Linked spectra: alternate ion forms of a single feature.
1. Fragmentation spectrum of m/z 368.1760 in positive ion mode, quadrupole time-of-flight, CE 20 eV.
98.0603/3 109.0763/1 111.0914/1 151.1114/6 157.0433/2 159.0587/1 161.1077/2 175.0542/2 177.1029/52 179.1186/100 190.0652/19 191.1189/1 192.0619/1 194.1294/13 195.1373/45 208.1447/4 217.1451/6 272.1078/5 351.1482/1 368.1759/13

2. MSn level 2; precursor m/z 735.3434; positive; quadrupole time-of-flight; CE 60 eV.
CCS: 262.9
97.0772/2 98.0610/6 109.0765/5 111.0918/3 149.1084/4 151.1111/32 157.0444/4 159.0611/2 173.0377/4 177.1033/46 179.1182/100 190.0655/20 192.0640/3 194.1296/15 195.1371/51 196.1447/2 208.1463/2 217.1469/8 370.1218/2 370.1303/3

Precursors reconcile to 367.1687 from 368.1760 as [M+H]+, 367.1681 from 735.3434 as [2M+H]+.
Proposed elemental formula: C16H25N5O3S
Which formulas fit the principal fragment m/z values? from the [M+H]+ precursor, 272.1078 C11H18N3O3S+, 194.1294 C10H16N3O+, 179.1186 C10H15N2O+, 177.1029 C10H13N2O+, 98.0603 C5H8NO+
Can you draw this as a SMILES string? CCn1cc(C2OCCCC2NS(=O)(=O)c2cn(C(C)C)cn2)cn1
Title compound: N-[(2R,3S)-2-(1-ethyl-1H-pyrazol-4-yl)oxan-3-yl]-1-(propan-2-yl)-1H-imidazole-4-sulfonamide
